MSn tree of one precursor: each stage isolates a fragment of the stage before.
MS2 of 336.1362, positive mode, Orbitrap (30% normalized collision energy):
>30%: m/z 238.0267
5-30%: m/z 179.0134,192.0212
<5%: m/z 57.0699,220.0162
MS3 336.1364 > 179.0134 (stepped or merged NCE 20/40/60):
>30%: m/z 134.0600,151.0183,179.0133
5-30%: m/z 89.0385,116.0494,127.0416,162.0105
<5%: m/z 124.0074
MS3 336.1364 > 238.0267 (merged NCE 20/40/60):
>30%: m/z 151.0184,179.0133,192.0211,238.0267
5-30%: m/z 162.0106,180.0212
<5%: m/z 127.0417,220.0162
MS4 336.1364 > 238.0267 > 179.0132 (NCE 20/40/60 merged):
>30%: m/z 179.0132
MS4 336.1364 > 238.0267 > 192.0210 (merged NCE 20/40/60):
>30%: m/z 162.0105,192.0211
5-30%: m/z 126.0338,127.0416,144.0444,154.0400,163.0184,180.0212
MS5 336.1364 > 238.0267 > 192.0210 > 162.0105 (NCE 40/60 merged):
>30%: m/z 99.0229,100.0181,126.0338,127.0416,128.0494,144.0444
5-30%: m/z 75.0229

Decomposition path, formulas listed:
C18H23ClNO3+ -(C7H14)-> C11H9ClNO3+ -(C2H3O2)-> C9H6ClNO+
C18H23ClNO3+ -(C7H14)-> C11H9ClNO3+ -(CH2O2)-> C10H7ClNO+ -(CH2O)-> C9H5ClN+
- What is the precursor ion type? [M+H]+
- Neutral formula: C18H22ClNO3
- What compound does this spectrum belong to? Cloquintocet-mexyl
- Give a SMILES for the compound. CCCCCC(C)OC(=O)COc1ccc(Cl)c2cccnc12
